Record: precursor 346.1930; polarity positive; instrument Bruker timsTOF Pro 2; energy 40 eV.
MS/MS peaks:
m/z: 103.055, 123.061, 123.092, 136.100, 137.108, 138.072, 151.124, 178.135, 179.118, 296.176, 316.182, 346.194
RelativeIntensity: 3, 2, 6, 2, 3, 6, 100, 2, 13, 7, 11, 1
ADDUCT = [M+H]+
NEUTRAL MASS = 345.1853
CANDIDATE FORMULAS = C21H28ClNO (-0.6 ppm), C19H24FN3O2 (+1.4 ppm), C13H30Cl2FN5 (-1.5 ppm), C18H29ClFNO2 (-3.9 ppm), C22H23N3O (+4.7 ppm); 39 CHNOPSFCl formulas within 10 ppm
FORMULA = C19H24FN3O2
FRAGMENTS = 316.182 C18H23FN3O+; 179.118 C10H15N2O+; 138.072 C8H9FN+; 137.108 C8H13N2+; 123.092 C7H11N2+
GROUPS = amide, benzene ring, pyrazole, aryl fluoride
SMILES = CCc1nn(C)c(CC)c1CC(=O)NC1(c2ccccc2F)COC1
